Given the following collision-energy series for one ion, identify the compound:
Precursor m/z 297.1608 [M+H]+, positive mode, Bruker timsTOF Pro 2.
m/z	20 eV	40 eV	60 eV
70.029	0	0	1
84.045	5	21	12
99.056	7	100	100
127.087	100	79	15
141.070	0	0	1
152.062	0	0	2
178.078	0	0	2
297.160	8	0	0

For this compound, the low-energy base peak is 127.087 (C6H11N2O+) and the high-energy base peak is 99.056 (C4H7N2O+).
Q: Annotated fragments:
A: 127.087 C6H11N2O+; 99.056 C4H7N2O+; 84.045 C4H6NO+
Q: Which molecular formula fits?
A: C18H20N2O2
Q: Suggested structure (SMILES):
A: O=C(NCCOc1ccccc1-c1ccccc1)N1CCC1
